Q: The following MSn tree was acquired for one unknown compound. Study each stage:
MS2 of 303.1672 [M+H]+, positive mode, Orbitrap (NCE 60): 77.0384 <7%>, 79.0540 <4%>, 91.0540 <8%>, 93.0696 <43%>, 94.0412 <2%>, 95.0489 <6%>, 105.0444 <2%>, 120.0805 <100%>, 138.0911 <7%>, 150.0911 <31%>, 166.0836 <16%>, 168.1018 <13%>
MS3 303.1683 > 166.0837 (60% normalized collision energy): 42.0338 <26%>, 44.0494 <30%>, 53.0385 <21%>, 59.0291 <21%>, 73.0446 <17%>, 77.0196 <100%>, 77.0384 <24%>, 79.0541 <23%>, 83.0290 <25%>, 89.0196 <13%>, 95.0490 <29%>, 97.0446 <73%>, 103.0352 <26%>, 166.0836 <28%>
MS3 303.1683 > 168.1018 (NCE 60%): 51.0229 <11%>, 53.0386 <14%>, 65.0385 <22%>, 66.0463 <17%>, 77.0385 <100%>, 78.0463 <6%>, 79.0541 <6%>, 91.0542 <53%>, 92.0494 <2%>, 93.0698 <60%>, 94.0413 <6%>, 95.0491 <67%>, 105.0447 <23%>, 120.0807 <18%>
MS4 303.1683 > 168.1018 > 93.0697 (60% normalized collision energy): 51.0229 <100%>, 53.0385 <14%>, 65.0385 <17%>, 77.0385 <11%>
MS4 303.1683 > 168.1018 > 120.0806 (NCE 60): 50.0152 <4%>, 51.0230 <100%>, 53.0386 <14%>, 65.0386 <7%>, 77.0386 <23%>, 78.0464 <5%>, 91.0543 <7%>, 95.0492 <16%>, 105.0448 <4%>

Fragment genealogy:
C15H22F3N2O+ -(C8H11NO)-> C7H11F3N+
- Write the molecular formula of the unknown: C15H21F3N2O
- SMILES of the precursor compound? COc1c(C)cnc(CN2CCC(C(F)(F)F)CC2)c1C
